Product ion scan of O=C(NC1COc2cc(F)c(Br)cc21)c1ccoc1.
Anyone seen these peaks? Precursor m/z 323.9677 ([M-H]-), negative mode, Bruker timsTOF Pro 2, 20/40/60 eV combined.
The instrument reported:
323.968/1.00 | 296.957/0.07 | 295.973/0.10 | 229.962/0.03 | 228.930/0.02 | 213.931/0.22 | 212.936/0.06 | 188.936/0.17 | 110.025/0.15 | 109.029/0.02 | 78.919/0.22
CCS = 161.4
